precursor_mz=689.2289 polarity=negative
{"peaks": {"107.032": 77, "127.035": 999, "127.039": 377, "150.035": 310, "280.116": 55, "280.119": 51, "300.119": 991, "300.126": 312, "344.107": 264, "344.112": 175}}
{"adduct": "[2M-H]-", "neutral_mass": "345.1176", "formula": "C19H17F2NO3", "name": "1-[2-(2,5-difluorophenyl)acetyl]-3-phenylpyrrolidine-3-carboxylic acid", "smiles": "c1(CC(=O)N2CCC(C(=O)O)(c3ccccc3)C2)cc(F)ccc1F", "instrument": "Bruker timsTOF Pro 2", "collision_energy": "stepped 20/40/60 eV", "ccs": "250.6"}
